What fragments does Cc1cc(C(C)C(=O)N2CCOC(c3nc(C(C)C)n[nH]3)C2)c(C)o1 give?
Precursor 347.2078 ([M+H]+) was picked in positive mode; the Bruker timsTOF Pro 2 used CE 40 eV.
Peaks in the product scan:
           M/Z norm. int. [%]
       123.081            100
       197.140             16
       154.098             12
       126.103              9
       151.076              4
       109.065              4
        95.086              3
        95.050              3
